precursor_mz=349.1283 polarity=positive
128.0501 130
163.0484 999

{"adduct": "[M+H]+", "neutral_mass": "348.1198", "candidate_formulas": "C17H15F3N4O (+3.5 ppm), C10H23F2N4O3PS (+3.9 ppm), C12H22F2O9 (-6.2 ppm); 88 CHNOPSFCl formulas within 10 ppm", "formula": "C17H15F3N4O", "groups": "amide, benzene ring, pyridine, imidazole, trifluoromethyl", "smiles": "FC(F)(F)Cn1ccnc1CN(C)C(=O)c1ccc2ccccc2n1", "instrument": "Bruker timsTOF Pro 2", "collision_energy": "40 eV", "ccs": "173.1"}
